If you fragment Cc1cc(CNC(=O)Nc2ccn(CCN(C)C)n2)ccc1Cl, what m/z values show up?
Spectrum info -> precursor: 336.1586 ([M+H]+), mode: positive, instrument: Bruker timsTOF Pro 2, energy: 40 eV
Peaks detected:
small [below 5%]: 181.108
medium [5-30%]: 70.065 / 103.055
large [above 30% of base peak]: 72.081 / 139.031
Collision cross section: 181.6
